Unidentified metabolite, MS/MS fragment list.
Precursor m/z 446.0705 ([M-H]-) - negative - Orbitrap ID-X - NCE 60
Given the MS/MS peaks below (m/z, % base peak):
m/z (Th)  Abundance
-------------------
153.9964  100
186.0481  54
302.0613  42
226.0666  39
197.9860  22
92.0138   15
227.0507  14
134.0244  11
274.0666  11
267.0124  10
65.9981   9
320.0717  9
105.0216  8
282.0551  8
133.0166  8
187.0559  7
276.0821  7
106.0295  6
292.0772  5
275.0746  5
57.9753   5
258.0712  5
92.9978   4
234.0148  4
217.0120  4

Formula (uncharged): C21H18FNO7S. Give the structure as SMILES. Oc1ccc(F)cc1-c1cccc(S(=O)(=O)Nc2ccc(C(=O)OCCO)c(O)c2)c1.
